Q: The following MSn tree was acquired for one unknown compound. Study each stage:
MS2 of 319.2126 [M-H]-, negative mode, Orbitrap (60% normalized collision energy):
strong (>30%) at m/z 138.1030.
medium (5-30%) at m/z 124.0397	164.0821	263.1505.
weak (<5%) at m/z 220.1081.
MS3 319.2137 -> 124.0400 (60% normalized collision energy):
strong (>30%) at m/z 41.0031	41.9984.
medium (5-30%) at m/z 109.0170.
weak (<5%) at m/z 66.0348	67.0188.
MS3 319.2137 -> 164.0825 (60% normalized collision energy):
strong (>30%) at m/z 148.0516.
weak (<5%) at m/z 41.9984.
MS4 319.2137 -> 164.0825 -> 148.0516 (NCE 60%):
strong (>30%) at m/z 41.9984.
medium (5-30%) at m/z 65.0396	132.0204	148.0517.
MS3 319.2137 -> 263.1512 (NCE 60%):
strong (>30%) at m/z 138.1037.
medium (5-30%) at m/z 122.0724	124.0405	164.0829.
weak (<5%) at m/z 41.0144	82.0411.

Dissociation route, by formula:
C17H27N4O2- -(C11H21N3)-> C6H6NO2-
C17H27N4O2- -(C9H17NO)-> C8H10N3O- -(CH4)-> C7H6N3O-
C17H27N4O2- -(C4H8)-> C13H19N4O2-
{"formula": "C17H28N4O2", "smiles": "CN1CC(C(=O)Nc2cc(C(C)(C)C)nn2C(C)(C)C)CC1=O"}
